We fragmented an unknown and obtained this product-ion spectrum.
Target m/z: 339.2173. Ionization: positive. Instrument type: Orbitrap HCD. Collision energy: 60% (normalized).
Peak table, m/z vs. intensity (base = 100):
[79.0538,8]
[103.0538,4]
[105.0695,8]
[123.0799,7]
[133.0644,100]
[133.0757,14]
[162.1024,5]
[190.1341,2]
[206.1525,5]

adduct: [M+H]+
formula: C20H26N4O
groups: amide, aniline nitrogen, benzene ring, piperidine, pyrimidine
smiles: CCc1ccc(C(=O)NCc2cc(C)nc(N3CCCCC3)n2)cc1
